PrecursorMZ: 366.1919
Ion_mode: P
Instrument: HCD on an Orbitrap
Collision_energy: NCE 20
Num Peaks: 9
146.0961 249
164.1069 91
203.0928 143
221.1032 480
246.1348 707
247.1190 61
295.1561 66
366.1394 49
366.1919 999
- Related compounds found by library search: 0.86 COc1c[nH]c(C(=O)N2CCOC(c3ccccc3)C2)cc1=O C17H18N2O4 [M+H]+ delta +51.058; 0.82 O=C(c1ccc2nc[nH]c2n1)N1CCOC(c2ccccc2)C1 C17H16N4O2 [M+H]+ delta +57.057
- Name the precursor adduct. [M+H]+
- Formula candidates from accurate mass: C20H31NOS2 (-0.2 ppm), C20H23N5O2 (-1.5 ppm), C15H23F4N5O (+2.1 ppm), C14H28ClF4N3O (-3.0 ppm); 21 CHNOPSFCl formulas within 5 ppm
- Molecular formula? C20H23N5O2
- Assigned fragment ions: 247.1190 C12H15N4O2+, 246.1348 C12H16N5O+, 203.0928 C10H11N4O+, 164.1069 C10H14NO+, 146.0961 C10H12N+
- What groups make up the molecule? amide, benzene ring, morpholine, pyrazole
- Give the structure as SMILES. n1c(C)c(-c2cc(C(=O)N3CCOC(c4ccccc4)C3)[nH]n2)c(C)n1C
